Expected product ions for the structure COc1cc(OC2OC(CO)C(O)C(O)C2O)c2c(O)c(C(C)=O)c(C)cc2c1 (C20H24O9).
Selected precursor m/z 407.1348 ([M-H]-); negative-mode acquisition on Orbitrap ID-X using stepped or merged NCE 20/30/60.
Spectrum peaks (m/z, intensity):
- high [>30%]: 245.0815 [C14H13O4-], 230.0574 [C13H10O4-]
- mid [5-30%]: 215.0340
- low [<5%]: 407.1348 [C20H23O9-]
